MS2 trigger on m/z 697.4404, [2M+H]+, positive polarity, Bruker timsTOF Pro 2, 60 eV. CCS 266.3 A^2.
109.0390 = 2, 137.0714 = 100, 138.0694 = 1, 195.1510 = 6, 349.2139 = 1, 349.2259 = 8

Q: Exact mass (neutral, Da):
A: 348.2161
Q: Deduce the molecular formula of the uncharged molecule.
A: C18H28N4O3
Q: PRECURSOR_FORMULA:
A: C36H57N8O6+
Q: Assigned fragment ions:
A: 195.1510 C11H19N2O+; 137.0714 C7H9N2O+
Q: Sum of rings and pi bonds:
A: 7
Q: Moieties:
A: amide; piperidine; pyrazole
Q: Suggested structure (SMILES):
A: CCn1ncc(C(=O)N2CCC(CC3OCCC3C(N)=O)CC2)c1C
Q: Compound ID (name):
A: (2R,3R)-2-{[1-(1-ethyl-5-methyl-1H-pyrazole-4-carbonyl)piperidin-4-yl]methyl}oxolane-3-carboxamide
